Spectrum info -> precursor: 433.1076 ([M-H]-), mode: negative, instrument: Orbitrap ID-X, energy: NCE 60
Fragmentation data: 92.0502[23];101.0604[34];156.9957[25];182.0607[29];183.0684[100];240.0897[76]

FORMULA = C20H22N2O7S
SMILES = CC(C)(C)C(=O)Oc1ccc(S(=O)(=O)Nc2ccccc2C(=O)NCC(=O)O)cc1
NAME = Sivelestat
